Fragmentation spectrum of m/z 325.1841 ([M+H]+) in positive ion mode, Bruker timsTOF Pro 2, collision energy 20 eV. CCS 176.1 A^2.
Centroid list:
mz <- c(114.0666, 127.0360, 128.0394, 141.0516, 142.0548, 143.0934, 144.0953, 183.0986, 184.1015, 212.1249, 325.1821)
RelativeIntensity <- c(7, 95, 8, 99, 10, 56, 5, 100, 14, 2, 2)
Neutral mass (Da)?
324.1762
Any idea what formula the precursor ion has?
C16H23F2N4O+
Main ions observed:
183.0986 C11H13F2+; 143.0934 C5H11N4O+; 141.0516 C8H7F2+; 127.0360 C7H5F2+; 114.0666 C4H8N3O+
What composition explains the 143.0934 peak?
C5H11N4O+
Neutral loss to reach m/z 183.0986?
C5H10N4O
Deduce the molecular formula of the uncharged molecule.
C16H22F2N4O
Equivalents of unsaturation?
7
What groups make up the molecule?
secondary amine, aniline nitrogen, benzene ring, aryl fluoride
Top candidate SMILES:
CN(C)c1noc(CNC(c2ccc(F)cc2F)C(C)(C)C)n1
